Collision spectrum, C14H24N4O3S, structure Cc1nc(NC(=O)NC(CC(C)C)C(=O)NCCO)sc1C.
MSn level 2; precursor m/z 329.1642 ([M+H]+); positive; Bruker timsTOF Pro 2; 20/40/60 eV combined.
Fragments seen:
big peaks [30-100%]	155.0281,175.1450
mid-size peaks [5-30%]	86.0979,100.0221,127.0350,155.0230,175.1479,268.1153
